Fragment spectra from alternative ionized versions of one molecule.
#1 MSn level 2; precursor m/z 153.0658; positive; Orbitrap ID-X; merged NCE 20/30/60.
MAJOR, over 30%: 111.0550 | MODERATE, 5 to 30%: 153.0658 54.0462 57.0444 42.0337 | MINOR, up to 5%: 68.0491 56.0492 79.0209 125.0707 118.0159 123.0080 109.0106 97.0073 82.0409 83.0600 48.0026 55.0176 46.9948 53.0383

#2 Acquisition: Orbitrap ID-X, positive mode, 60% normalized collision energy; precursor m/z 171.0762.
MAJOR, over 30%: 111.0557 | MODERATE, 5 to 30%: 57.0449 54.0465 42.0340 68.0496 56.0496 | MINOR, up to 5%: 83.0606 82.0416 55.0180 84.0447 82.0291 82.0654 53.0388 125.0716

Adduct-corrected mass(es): 170.0691 from 153.0658 as [M+H-H2O]+; 170.0689 from 171.0762 as [M+H]+.
Deduce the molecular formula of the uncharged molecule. C7H10N2O3. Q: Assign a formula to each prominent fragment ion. from the [M+H]+ precursor, 111.0557 C5H7N2O+; 68.0496 C4H6N+; 57.0449 C2H5N2+; 54.0465 C4H6+; 42.0340 C2H4N+. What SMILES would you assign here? OC(=O)CCC1C(=O)NN=C1C.
